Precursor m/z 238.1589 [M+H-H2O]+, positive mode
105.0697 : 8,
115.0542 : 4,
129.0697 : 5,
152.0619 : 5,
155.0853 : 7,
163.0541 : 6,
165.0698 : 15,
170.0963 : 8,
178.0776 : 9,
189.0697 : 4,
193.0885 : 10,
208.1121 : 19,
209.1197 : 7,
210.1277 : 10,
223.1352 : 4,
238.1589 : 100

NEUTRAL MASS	255.1623
FORMULA	C17H21NO
SMILES	Cc1cccc(C#CC2(O)CCCC3NCCC32)c1
NAME	UNII-3I7Q54OZV9
INSTRUMENT	Orbitrap ID-X, MSn scans merged into one pseudo-MS2
COLLISION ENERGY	stepped or merged NCE 20/40/45/60
